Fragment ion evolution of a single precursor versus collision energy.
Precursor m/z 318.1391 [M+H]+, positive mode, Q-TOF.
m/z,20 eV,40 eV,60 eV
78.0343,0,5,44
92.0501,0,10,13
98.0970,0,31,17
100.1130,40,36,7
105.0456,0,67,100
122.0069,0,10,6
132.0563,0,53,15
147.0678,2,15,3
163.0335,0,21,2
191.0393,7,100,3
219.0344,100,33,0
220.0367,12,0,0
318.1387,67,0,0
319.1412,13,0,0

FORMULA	C15H19N5OS
SMILES	c1cccnc1-c1nc(SCC(=O)N2CCCCC2C)n[nH]1
